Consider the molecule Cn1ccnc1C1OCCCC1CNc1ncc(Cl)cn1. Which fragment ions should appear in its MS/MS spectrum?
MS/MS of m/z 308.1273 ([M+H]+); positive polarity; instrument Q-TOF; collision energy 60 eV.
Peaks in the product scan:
95.061[0.22] [C5H7N2+];
107.049[0.14];
107.061[0.74] [C6H7N2+];
112.991[0.25] [C4H2ClN2+];
115.006[0.33] [C4H4ClN2+];
120.069[0.17];
121.077[0.59] [C7H9N2+];
122.085[0.53] [C7H10N2+];
133.077[0.23] [C8H9N2+];
142.017[1.00] [C5H5ClN3+];
149.109[0.20];
167.118[0.25] [C9H15N2O+]
